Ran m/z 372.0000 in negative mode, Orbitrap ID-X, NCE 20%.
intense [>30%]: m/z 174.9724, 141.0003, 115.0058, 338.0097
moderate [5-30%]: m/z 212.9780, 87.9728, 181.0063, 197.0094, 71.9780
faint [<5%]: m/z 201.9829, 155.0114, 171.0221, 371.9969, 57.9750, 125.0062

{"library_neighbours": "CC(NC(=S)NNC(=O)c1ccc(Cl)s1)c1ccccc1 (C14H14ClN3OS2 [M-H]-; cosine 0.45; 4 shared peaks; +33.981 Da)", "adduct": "[M-H]-", "neutral_mass": "373.0070", "candidate_formulas": "C12H18Cl2NO4PS (+0.4 ppm), C12H12ClN5O3S2 (+0.7 ppm), C8H15Cl2F2N3O5S (-1.3 ppm), C12H10Cl2FN7S (-1.8 ppm); 85 CHNOPSFCl formulas within 5 ppm", "formula": "C12H12ClN5O3S2", "groups": "amide, sulfonamide, benzene ring, pyrazole, aryl chloride", "smiles": "Cn1ncc(Cl)c1C(=O)NC(=S)NNS(=O)(=O)c1ccccc1"}
